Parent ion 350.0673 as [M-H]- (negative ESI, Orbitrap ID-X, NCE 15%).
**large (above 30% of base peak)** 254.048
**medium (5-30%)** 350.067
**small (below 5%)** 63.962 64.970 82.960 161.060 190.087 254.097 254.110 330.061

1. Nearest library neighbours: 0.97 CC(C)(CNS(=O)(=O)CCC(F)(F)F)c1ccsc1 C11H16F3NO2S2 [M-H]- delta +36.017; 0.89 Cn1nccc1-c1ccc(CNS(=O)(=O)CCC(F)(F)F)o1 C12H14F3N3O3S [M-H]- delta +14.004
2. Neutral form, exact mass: 351.0752
3. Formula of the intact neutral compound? C14H16F3NO4S
4. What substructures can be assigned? methoxy; sulfonamide; benzene ring; furan; trifluoromethyl
5. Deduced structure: COC(CNS(=O)(=O)CCC(F)(F)F)c1cc2ccccc2o1
